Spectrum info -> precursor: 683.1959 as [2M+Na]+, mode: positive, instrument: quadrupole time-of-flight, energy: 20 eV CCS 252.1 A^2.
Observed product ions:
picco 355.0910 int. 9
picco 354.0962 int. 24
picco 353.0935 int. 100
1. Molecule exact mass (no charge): 330.1038
2. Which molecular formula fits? C17H18N2O3S
